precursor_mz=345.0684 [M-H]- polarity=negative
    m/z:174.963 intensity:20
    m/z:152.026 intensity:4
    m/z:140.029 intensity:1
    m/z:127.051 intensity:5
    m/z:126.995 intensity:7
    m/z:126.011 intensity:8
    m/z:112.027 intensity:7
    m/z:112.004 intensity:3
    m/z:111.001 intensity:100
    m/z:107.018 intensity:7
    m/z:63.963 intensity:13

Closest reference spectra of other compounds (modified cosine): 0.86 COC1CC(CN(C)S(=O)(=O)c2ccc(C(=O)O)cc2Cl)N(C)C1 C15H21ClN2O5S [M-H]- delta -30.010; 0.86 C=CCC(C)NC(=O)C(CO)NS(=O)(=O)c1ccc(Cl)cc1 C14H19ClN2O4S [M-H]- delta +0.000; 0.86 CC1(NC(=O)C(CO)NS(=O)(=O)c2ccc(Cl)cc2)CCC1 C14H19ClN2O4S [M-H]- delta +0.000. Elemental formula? C14H19ClN2O4S. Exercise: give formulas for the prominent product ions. 174.963 C6H4ClO2S-, 111.001 C6H4Cl-, 63.963 O2S-. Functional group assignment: amide, sulfone, benzene ring, aryl chloride. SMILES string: C(C)(C)(C(=O)NC(C)C(=O)NC)S(=O)(=O)c1ccc(Cl)cc1. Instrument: Bruker timsTOF Pro 2. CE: 60 eV. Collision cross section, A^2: 173.8.
